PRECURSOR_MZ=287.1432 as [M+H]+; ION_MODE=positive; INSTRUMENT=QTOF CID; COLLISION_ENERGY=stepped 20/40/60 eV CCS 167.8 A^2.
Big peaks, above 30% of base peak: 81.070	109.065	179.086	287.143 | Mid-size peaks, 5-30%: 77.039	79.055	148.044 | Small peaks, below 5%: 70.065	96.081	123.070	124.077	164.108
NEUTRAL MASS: 286.1351
FORMULA: C13H22N2O3S
DIAGNOSTIC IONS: 70.065 = pyrrolinium (proline/pyrrolidine immonium)
GROUPS: amide, sulfonamide, pyrrolidine
SMILES: CN(C(=O)C1CC1C1CC1)C1CCN(S(C)(=O)=O)C1
